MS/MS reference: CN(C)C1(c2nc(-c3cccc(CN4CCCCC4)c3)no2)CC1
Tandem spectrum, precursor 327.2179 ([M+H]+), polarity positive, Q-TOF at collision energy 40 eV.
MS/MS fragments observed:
mass	70.0655	84.0812	111.0556	116.0501	125.0718	126.0791	201.1392	214.1017	269.1400	297.1710	299.1855	327.2169
Int.	66	50	49	100	10	9	23	15	40	10	9	8
assignment	C4H8N+	C5H10N+	C5H7N2O+	C8H6N+	-	-	-	-	C15H17N4O+	C17H21N4O+	C17H23N4O+	C19H27N4O+
Collision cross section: 192.7
